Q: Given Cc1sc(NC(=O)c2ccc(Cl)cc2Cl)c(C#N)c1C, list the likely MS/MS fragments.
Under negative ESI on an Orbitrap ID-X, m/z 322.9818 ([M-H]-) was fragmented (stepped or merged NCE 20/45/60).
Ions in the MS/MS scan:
INTENSE [over 30%]: 322.9817
MODERATE [5 to 30%]: 144.9611 149.0172
